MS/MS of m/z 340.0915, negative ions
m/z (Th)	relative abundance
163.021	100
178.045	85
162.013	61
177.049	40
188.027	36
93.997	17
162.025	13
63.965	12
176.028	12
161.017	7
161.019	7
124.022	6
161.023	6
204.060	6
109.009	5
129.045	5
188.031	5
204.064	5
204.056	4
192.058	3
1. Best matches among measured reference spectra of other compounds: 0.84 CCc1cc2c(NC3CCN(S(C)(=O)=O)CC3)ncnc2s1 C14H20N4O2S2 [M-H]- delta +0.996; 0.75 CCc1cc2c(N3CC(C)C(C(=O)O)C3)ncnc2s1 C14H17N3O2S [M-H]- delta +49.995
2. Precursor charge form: [M-H]-
3. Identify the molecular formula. C13H19N5O2S2
4. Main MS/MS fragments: 204.060 C10H10N3S-; 178.045 C8H8N3S-; 177.049 C9H9N2S-; 162.025 C8H6N2S-; 162.013 C7H4N3S-; 161.019 C8H5N2S-; 93.997 CH4NO2S-
5. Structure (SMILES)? CCc1cc2c(N3CCN(S(=O)(=O)NC)CC3)ncnc2s1
6. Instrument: Bruker timsTOF Pro 2
7. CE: 60 eV
8. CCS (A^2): 184.2
